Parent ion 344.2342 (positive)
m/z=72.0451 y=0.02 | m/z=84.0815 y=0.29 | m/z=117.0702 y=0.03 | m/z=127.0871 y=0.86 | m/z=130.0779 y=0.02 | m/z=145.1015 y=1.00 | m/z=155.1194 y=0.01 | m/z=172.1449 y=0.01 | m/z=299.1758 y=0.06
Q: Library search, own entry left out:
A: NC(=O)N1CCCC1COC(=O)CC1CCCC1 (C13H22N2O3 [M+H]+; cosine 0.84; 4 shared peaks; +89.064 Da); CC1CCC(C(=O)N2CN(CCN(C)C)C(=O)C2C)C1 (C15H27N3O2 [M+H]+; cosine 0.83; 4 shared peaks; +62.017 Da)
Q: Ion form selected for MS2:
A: [M+H]+
Q: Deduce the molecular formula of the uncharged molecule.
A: C20H29N3O2
Q: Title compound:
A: 3,3-dimethyl-1-{1-[2-(5,6,7,8-tetrahydronaphthalen-2-yl)acetyl]piperidin-3-yl}urea
Q: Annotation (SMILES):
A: CN(C)C(=O)NC1CCCN(C(=O)Cc2ccc3c(c2)CCCC3)C1
Q: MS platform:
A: Bruker timsTOF Pro 2
Q: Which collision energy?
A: 40 eV
Q: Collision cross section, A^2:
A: 181.8
